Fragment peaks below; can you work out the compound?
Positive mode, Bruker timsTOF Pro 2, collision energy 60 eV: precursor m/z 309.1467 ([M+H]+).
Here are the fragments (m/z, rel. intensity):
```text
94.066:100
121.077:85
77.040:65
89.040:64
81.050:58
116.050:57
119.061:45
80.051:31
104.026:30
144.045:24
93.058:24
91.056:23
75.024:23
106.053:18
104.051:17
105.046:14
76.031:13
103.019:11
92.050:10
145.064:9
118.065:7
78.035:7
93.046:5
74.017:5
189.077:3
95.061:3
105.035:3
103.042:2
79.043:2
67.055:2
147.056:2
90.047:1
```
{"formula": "C16H16N6O", "smiles": "c1n[nH]c2c1CC(NC(=O)c1ccc(-n3ccnn3)cc1)CC2"}
